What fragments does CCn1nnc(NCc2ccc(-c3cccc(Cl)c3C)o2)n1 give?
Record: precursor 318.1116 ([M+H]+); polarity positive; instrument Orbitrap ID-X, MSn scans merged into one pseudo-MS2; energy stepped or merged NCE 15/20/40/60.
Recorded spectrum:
41.0260 / 7
42.0337 / 5
43.0291 / 2
55.0290 / 15
70.0398 / 18
98.0460 / 50 "C2H4N5+"
98.0709 / 9
126.0771 / 100 "C4H8N5+"
205.0416 / 3 "C12H10ClO+"
